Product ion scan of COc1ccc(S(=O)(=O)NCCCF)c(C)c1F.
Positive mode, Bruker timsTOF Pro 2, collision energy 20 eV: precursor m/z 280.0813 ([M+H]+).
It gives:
109.046 2
139.057 62
155.051 36
167.062 16
203.018 100
CCS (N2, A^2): 155.2
